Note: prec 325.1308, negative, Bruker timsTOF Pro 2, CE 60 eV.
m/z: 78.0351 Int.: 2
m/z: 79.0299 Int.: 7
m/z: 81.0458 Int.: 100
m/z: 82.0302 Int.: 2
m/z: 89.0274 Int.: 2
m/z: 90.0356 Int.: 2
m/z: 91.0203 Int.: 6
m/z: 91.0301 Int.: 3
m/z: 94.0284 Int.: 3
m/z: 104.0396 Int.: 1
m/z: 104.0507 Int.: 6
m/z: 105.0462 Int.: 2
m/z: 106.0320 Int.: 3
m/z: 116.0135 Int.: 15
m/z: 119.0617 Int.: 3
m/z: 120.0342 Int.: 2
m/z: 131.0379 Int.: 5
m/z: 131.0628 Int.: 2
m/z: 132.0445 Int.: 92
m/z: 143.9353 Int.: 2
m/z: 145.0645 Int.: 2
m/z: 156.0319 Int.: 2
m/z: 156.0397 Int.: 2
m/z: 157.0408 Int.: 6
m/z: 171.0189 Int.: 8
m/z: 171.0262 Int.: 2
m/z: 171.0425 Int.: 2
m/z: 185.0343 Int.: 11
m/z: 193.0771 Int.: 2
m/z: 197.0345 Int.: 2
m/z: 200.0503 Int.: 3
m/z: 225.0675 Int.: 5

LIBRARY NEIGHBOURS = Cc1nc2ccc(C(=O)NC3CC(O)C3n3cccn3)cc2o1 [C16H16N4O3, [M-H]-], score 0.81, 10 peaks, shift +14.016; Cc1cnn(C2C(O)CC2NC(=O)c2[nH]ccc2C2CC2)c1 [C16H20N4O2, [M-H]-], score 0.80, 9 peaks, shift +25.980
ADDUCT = [M-H]-
FORMULA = C17H18N4O3
FRAGMENTS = 132.0445 C8H6NO-, 116.0135 C7H2NO-, 81.0458 C4H5N2-
SMILES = o1c(C)nc2ccc(C(=O)NC3CC(O)C3n3cc(C)cn3)cc12
